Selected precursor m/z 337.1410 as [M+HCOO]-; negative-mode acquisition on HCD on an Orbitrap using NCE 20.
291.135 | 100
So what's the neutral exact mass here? 292.1423
Write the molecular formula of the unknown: C15H20N2O4
What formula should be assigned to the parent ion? C16H21N2O6-
What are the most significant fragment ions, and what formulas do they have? 291.135 C15H19N2O4-
Putative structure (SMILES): O=C(NC1CCOC2(CCOCC2)C1)c1cncc(O)c1
